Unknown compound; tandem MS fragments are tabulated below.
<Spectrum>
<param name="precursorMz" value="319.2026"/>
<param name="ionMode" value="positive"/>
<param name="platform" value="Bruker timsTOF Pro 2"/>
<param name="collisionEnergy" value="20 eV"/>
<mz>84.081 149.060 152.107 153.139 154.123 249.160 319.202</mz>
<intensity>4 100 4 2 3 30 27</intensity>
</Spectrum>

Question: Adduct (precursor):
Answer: [M+H]+
Question: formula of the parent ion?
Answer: C18H27N2O3+
Question: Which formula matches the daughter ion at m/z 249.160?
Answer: C14H21N2O2+
Question: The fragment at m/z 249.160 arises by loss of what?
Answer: C4H6O
Question: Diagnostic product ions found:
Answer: 84.081 = tetrahydropyridinium (piperidine type)
Question: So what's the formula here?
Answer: C18H26N2O3
Question: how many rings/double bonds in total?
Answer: 7
Question: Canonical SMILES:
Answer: COCc1ccc(C(=O)NC2CCN(C(=O)C(C)C)CC2)cc1
